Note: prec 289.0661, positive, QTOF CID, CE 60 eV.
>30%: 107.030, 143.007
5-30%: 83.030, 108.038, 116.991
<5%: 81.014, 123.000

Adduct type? [M+H]+. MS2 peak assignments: 143.007 C7H5ClF+; 108.038 C7H5F+; 107.030 C7H4F+. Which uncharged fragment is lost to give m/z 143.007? C7H6N4. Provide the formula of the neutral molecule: C14H10ClFN4. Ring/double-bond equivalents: 11. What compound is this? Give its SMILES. Fc1ccc(Cl)c(Cn2ccnc2-c2cnccn2)c1. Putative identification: 2-{1-[(2-chloro-5-fluorophenyl)methyl]-1H-imidazol-2-yl}pyrazine.
